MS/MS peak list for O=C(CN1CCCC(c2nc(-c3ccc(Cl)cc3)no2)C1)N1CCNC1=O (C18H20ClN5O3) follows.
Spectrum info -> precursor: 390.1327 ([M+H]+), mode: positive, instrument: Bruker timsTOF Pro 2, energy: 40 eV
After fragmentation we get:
strong (>30%): 124.0762 [C7H10NO+] 127.0507 [C5H7N2O2+] 165.0224 [C8H6ClN2+] 276.0909 [C14H15ClN3O+]
medium (5-30%): 96.0813 [C6H10N+] 152.0713 [C8H10NO2+] 210.1248 233.0485 [C12H10ClN2O+]
CCS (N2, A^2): 200.1
